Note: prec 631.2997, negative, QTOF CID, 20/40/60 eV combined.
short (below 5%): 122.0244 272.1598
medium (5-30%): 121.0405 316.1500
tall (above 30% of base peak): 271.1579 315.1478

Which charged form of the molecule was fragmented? [2M-H]-. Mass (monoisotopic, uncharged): 316.1535. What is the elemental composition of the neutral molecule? C16H20N4O3. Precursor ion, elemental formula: C32H39N8O6-. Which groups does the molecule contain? carboxylic acid; amide; pyridine; pyrazole. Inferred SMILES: CCC(NC(=O)c1cc(C(=O)O)ccn1)c1c(C)nn(C)c1C.
